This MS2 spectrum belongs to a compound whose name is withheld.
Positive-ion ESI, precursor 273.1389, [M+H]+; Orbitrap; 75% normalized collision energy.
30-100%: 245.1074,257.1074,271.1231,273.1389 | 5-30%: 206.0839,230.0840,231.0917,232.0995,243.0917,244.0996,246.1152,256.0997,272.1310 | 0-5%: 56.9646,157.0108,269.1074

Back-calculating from [M+H]+, 273.1389 - 1.0073 yields a neutral mass of 272.1316 Da.
At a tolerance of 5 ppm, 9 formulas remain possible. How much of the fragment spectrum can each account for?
C8H21FN4O3S -0.8 ppm, 95%
C19H16N2 +1.0 ppm, 96%
C11H17F5N2 +1.6 ppm, 96%
C9H14F2N8 +2.5 ppm, 94%
C11H20N4O2S +3.4 ppm, 19%
Tie-break: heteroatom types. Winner C19H16N2 (+1.0 ppm, RDBE 13); runner-up C11H17F5N2 needs more element kinds.
Explained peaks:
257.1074 C18H13N2+, loss of CH4
256.0997 C18H12N2+, loss of CH5
246.1152 C17H14N2+, loss of C2H3
245.1074 C17H13N2+, loss of ethylene (C2H4)
243.0917 C17H11N2+, loss of C2H6
232.0995 C16H12N2+, loss of C3H5
230.0840 C16H10N2+, loss of C3H7
Top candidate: Sempervirene, C19H16N2, SMILES c1cc2c3ccccc3nc-2c2cc3c(cn12)CCCC3
Exact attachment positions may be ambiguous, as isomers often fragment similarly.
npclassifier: Alkaloids > Tryptophan alkaloids
